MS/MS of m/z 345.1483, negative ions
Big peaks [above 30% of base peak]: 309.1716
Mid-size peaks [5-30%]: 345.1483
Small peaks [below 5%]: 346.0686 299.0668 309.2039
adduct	[M+Cl]-
neutral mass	310.1794
candidate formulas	C8H20F2N10O (-0.2 ppm), C10H26N6O3S (+0.6 ppm), C18H22N4O (-1.5 ppm), C13H22F4N4 (+2.7 ppm); 11 CHNOPSFCl formulas within 5 ppm
formula	C18H22N4O
fragments	309.1716 C18H21N4O-
smiles	c12ccccc1[nH]c(CNC(=O)C(CC(C)C)n1cccc1)n2
name	N-(1H-benzimidazol-2-ylmethyl)-4-methyl-2-(1H-pyrrol-1-yl)pentanamide
instrument	Orbitrap ID-X
collision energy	NCE 15
